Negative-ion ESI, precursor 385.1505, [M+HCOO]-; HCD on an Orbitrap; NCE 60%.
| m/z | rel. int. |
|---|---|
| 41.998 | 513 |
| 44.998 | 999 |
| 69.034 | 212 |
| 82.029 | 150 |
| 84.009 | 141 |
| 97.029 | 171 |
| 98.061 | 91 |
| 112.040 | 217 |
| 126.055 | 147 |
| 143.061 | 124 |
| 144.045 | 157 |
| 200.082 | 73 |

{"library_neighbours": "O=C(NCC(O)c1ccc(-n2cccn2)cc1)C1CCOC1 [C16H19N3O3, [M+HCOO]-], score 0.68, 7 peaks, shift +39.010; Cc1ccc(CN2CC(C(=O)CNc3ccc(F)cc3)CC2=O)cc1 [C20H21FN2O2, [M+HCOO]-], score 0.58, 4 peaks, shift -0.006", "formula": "C18H20N4O3", "smiles": "Cc1noc(C)c1CC(=O)NCC(O)c1ccc(-n2cccn2)cc1"}
